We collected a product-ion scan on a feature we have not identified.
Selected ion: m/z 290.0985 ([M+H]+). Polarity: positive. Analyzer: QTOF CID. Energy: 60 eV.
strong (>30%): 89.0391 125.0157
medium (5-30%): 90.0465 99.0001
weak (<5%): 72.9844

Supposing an [M+H]+ ion, M works out to 290.0985 - 1.0073 = 289.0912 Da.
formula_candidates=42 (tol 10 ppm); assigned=C13H20ClNO2S; error=+3.1 ppm; rdbe=4
Reading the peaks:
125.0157 C7H6Cl+, loss of C6H15NO2S; chlorobenzyl
90.0465 C7H6+, loss of C6H15ClNO2S
89.0391 C7H5+, loss of C6H16ClNO2S
All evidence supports C13H20ClNO2S with the connectivity CCN(Cc1ccccc1Cl)C(C)CS(C)(=O)=O.
